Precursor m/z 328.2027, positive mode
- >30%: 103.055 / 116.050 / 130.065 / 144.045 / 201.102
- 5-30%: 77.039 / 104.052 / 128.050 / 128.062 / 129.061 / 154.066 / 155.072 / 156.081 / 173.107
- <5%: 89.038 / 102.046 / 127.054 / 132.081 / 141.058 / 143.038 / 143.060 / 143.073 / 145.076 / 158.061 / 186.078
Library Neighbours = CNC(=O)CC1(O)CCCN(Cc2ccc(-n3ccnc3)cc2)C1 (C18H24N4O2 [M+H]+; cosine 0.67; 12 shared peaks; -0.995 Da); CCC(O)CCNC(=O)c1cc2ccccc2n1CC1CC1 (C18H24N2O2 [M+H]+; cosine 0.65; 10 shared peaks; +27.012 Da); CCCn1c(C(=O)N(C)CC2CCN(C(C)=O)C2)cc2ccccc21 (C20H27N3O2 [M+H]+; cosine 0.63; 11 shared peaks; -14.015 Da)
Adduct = [M+H]+
Candidate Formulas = C16H26FN3O3 (-1.2 ppm), C19H25N3O2 (+2.3 ppm), C14H25F4N3O (+6.3 ppm); 27 CHNOPSFCl formulas within 10 ppm
Formula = C19H25N3O2
Rdbe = 9
Groups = amide; primary amine; benzene ring; indole; morpholine
Smiles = NCCCn1ccc2cc(C(=O)N3CCOCC34CCC4)ccc21
Instrument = Bruker timsTOF Pro 2
Collision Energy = 60 eV
Ccs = 183.1
